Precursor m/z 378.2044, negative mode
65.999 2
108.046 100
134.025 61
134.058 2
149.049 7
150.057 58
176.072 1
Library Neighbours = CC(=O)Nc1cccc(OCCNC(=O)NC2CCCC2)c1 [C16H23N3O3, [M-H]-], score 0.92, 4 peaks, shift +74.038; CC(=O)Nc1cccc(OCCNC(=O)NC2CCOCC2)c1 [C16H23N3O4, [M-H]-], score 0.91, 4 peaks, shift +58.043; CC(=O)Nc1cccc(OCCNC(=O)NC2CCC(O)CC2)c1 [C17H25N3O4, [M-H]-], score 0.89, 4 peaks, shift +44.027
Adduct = [M+HCOO]-
Formula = C18H27N3O3
Groups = amide, urea, benzene ring
Smiles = CC(=O)Nc1cccc(OCCNC(=O)N(C)C2CCCCC2)c1
Name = N-[3-(2-{[cyclohexyl(methyl)carbamoyl]amino}ethoxy)phenyl]acetamide
Instrument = Bruker timsTOF Pro 2
Collision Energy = 60 eV
Ccs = 192.1
